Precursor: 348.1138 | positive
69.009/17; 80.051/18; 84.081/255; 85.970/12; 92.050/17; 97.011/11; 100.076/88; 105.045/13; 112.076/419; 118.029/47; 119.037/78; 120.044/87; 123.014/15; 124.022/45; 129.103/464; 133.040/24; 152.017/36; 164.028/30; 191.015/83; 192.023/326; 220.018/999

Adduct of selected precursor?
[M+H]+
Candidate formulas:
C22H18ClNO (-3.4 ppm), C15H17N5O3S (+3.8 ppm), C12H27ClNO4PS (-6.3 ppm), C9H20Cl2FN7O2 (+7.4 ppm); 80 CHNOPSFCl formulas within 10 ppm
Which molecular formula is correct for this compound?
C15H17N5O3S
Give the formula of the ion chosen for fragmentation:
C15H18N5O3S+
Fragment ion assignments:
220.018 C9H6N3O2S+, 129.103 C6H13N2O+, 112.076 C6H10NO+
Structural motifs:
amide; urea; piperidine; furan
Suggested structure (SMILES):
NC(=O)C1CCCN(C(=O)Nc2nnc(C=Cc3ccco3)s2)C1
MS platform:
Bruker timsTOF Pro 2
Which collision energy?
40 eV
CCS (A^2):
183.7
